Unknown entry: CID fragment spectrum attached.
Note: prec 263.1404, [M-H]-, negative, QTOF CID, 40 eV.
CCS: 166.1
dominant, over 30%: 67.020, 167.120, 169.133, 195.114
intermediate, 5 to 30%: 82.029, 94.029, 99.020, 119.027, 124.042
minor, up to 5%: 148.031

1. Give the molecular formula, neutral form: C14H20N2O3
2. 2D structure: CC1CCCCC1NC(=O)CNC(=O)c1ccoc1
